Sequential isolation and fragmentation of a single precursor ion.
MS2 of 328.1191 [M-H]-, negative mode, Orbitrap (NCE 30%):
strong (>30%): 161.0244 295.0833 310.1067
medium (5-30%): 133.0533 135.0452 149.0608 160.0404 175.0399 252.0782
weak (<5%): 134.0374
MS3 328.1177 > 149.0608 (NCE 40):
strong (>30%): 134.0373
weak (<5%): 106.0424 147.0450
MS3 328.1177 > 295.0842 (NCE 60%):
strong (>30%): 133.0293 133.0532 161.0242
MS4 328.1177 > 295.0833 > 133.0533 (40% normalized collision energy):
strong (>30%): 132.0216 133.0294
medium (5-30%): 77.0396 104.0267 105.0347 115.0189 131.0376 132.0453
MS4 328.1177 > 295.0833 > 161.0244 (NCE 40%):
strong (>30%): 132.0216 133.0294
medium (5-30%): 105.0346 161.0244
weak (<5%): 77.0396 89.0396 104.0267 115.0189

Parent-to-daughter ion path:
C18H18NO5- -(C9H9NO3)-> C9H9O2-
C18H18NO5- -(CH5O)-> C17H13NO4- -(C9H6O3)-> C8H7NO-
C18H18NO5- -(CH5O)-> C17H13NO4- -(C8H8NO)-> C9H5O3-
{"formula": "C18H19NO5", "smiles": "COc1cc(C=CC(=O)NCC(O)c2ccc(O)cc2)ccc1O", "name": "N-trans-Feruloyloctopamine", "reported_from": "Solanum melongena, Caroxylon tetrandrum, Solanum tuberosum and others"}
